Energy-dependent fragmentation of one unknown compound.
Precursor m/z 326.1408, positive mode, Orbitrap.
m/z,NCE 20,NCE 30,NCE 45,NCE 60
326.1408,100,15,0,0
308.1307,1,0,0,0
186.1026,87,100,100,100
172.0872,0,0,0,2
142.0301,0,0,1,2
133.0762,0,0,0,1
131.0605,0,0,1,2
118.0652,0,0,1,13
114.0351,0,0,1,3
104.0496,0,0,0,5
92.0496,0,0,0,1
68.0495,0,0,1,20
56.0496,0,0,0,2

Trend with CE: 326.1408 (C17H17FN5O+) dominant early, 186.1026 (C11H12N3+) dominant late.
Q: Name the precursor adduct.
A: [M+H]+
Q: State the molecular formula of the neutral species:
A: C17H16FN5O
Q: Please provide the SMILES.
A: Cn1c(CCNC(=O)c2ccc(F)cn2)nnc1-c1ccccc1
